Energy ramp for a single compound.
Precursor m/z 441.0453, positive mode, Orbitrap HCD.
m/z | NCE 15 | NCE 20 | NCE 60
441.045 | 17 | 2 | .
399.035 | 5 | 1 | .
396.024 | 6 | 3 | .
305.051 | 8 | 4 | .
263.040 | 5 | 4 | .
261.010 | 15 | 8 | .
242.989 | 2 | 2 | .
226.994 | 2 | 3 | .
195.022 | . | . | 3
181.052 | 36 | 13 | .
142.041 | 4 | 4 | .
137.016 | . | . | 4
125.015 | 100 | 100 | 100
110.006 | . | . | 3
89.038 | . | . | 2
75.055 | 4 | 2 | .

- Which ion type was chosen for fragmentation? [M+H]+
- What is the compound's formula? C17H17ClN4O4S2
- Suggested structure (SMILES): Cc1nc(-c2cc(S(=O)(=O)NCC(=O)NCc3ccccc3Cl)c(C)s2)no1
- Identified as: N-[(2-CHLOROPHENYL)METHYL]-2-[2-METHYL-5-(5-METHYL-1,2,4-OXADIAZOL-3-YL)THIOPHENE-3-SULFONAMIDO]ACETAMIDE
